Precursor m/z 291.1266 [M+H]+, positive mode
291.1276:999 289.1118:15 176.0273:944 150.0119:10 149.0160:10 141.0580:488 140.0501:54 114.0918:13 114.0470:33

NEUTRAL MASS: 290.1186
CANDIDATE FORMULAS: C13H22O5S (+1.8 ppm), C16H19ClN2O (+2.5 ppm), C15H19N2O2P (+3.1 ppm); 30 CHNOPSFCl formulas within 10 ppm
FORMULA: C16H19ClN2O
PRECURSOR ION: C16H20ClN2O+
FRAGMENTS: 176.0273 C10H7ClN+, 141.0580 C10H7N+, 140.0501 C10H6N+
SMILES: OCC1CCN(Cc2cc(Cl)cc3cccnc23)CC1
INSTRUMENT: Bruker timsTOF Pro 2
COLLISION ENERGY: 20/40/60 eV combined
CCS: 165.1
